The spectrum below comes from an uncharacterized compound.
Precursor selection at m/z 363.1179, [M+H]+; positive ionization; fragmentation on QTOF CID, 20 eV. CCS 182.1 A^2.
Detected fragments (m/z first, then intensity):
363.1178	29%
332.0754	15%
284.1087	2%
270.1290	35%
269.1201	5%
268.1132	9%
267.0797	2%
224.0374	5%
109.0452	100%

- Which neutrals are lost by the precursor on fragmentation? CH5N (methylamine) to 332.0754
- Best-fit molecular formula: C18H19FN2O3S
- SMILES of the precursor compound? CN(Cc1ccccc1F)S(=O)(=O)c1ccc(N2CCCC2=O)cc1
